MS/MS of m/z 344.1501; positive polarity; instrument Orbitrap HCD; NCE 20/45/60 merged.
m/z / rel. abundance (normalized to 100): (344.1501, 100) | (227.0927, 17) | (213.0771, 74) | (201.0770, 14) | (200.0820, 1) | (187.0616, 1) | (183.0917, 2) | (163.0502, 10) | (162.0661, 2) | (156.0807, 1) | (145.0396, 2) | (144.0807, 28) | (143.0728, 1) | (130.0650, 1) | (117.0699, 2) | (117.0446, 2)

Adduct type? [M+H]+. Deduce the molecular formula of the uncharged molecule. C20H17N5O. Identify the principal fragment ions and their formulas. 227.0927 C12H11N4O+, 213.0771 C11H9N4O+, 201.0770 C10H9N4O+, 144.0807 C10H10N+. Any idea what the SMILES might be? c1coc(-c2ccnc3nc(CCCc4c[nH]c5ccccc45)nn23)c1.
